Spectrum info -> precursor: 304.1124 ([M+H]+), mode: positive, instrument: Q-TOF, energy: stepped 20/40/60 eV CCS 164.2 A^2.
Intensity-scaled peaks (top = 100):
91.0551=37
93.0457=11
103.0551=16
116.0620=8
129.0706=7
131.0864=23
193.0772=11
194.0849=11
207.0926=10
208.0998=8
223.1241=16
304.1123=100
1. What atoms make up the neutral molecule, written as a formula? C15H17N3O2S
2. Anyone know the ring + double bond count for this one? 9
3. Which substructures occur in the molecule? sulfonamide, benzene ring, pyridine
4. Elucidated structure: NS(=O)(=O)c1cccnc1NCC1(c2ccccc2)CC1
